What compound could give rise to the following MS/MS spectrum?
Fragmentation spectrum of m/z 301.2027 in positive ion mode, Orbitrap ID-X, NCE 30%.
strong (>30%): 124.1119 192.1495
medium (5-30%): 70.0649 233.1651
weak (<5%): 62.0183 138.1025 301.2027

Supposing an [M+H]+ ion, M works out to 301.2027 - 1.0073 = 300.1954 Da.
6 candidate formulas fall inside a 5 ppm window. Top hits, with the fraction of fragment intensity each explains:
C9H26ClFN8 +0.4 ppm, 60%
C17H24N4O +1.4 ppm, 99%
C14H25FN4O2 -2.4 ppm, 95%
C15H29N2O2P -4.1 ppm, 34%
C16H29ClN2O -4.7 ppm, 34%
C17H24N4O accounts for the largest share of fragment intensity and is selected (+1.4 ppm, RDBE 8).
Candidate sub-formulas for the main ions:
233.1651 C14H21N2O+, loss of C3H4N2
192.1495 C11H18N3+, loss of C6H7NO
124.1119 C8H14N+, loss of C9H11N3O
70.0649 C4H8N+, loss of C13H17N3O
Result: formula C17H24N4O, SMILES Cc1cccc(OCC2CCCN(CCn3cccn3)C2)n1
